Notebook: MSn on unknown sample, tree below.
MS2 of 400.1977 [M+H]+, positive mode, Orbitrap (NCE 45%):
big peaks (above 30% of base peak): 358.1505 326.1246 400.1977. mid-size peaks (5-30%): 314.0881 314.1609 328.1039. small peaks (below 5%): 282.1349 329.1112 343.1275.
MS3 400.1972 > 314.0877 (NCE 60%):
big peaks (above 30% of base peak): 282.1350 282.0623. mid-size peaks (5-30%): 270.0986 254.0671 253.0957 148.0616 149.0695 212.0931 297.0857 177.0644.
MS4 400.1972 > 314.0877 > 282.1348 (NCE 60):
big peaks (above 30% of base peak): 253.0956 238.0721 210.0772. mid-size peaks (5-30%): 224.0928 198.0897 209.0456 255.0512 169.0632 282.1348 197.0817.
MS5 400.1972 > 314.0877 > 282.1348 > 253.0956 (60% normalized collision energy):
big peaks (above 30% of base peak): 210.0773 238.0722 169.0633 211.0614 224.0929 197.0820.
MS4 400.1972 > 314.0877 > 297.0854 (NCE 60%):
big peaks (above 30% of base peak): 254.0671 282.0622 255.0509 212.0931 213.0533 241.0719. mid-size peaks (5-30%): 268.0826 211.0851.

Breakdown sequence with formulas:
C20H26N5O4+ -(C6H14)-> C14H12N5O4+ -(HO)-> C14H11N5O3+
1. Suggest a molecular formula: C20H25N5O4
2. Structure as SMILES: CCC1C(=O)N(C)c2cnc(Nc3ccc(C(=O)O)cc3OC)nc2N1C(C)C
